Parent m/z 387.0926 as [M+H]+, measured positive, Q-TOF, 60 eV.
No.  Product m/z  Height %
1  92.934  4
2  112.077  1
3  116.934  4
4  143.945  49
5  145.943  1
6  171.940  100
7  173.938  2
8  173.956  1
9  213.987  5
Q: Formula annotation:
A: C16H23BrN2O4
Q: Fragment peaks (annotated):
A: 213.987 C8H9BrNO+; 171.940 C5H3BrNO+; 143.945 C4H3BrN+
Q: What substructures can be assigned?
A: carboxylic acid, amide, aryl bromide
Q: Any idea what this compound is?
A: 3-{1-[4-bromo-1-(propan-2-yl)-1H-pyrrol-2-yl]-N-[(oxolan-2-yl)methyl]formamido}propanoic acid
Q: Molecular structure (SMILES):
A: CC(C)n1cc(Br)cc1C(=O)N(CCC(=O)O)CC1CCCO1
